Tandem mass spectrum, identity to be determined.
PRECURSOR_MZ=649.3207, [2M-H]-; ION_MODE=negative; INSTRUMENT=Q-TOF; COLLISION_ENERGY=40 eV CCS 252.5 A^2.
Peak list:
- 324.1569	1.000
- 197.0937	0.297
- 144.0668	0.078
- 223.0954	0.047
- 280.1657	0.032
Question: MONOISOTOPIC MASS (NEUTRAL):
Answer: 325.1638
Question: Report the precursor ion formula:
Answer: C30H45N6O10-
Question: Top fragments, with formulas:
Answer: 324.1569 C15H22N3O5-; 280.1657 C14H22N3O3-; 144.0668 C6H10NO3-
Question: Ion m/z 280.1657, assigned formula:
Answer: C14H22N3O3-
Question: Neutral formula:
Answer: C15H23N3O5
Question: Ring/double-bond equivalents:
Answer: 6
Question: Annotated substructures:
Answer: carboxylic acid; amide; morpholine
Question: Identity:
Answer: 2-{4-[3-(3-tert-butyl-1,2,4-oxadiazol-5-yl)propanoyl]morpholin-2-yl}acetic acid
Question: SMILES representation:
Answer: CC(C)(C)c1noc(CCC(=O)N2CCOC(CC(=O)O)C2)n1
